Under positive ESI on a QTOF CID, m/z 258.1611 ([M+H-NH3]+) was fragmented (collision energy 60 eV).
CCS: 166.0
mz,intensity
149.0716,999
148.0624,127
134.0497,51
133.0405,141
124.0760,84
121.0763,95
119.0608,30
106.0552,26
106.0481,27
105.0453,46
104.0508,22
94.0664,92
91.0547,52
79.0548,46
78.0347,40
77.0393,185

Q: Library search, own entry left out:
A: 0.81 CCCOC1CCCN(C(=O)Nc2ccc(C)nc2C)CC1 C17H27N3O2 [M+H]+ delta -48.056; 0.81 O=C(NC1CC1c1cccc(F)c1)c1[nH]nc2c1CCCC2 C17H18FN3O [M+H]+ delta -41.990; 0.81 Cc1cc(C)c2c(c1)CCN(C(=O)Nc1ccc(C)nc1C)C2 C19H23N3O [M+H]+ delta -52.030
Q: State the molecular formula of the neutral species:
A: C15H22N4O
Q: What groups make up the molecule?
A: primary amine, urea, pyridine, pyrrolidine
Q: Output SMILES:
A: Cc1cc(NC(=O)N2CC(N)C3(CCC3)C2)c(C)cn1
Q: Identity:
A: 8-amino-N-(2,5-dimethylpyridin-4-yl)-6-azaspiro[3.4]octane-6-carboxamide
